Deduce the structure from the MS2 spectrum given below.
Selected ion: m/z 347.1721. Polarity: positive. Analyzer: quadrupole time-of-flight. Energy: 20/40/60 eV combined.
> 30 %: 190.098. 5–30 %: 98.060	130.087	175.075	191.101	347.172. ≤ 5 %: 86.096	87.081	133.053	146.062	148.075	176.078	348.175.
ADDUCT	[M+H]+
FORMULA	C17H22N4O4
SMILES	O=C(NC(C(=O)Nc1cc(-c2ccccc2OC)n[nH]1)C(C)C)OC
